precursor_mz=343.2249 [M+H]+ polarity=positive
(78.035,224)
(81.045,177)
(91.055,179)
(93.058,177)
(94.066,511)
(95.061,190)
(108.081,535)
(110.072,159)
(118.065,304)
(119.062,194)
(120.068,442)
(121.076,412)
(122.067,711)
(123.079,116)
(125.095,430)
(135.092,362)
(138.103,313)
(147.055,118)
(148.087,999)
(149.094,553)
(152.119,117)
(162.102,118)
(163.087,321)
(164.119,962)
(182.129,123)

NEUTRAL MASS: 342.2168
FORMULA: C18H26N6O
FRAGMENTS: 164.119 C9H14N3+; 148.087 C8H10N3+; 120.068 C7H8N2+
SMILES: CC(C)c1nnc2n1CC(NC(=O)c1cnc(C(C)(C)C)nc1)CC2
NAME: 2-tert-butyl-N-[3-(propan-2-yl)-5H,6H,7H,8H-[1,2,4]triazolo[4,3-a]pyridin-6-yl]pyrimidine-5-carboxamide
INSTRUMENT: Bruker timsTOF Pro 2
COLLISION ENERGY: 60 eV
CCS: 196.1
